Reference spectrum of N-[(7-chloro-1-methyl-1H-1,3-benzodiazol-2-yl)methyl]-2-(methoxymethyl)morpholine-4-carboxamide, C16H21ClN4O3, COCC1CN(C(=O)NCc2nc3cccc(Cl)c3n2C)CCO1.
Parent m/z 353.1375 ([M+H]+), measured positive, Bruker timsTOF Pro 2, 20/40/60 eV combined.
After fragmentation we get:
(353.1378, 3); (222.0432, 99); (179.0376, 100); (144.0683, 3); (143.0607, 3); (132.1022, 19); (116.0500, 3)
CCS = 182.4
